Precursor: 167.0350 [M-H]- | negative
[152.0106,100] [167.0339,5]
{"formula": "C8H8O4", "groups": "aldehyde; phenol; methoxy; benzene ring", "name": "3,4-Dihydroxy-5-methoxybenzaldehyde", "smiles": "COc1cc(C=O)cc(O)c1O", "reported_from": "Pluchea indica", "instrument": "Orbitrap ID-X", "collision_energy": "30% (normalized)"}
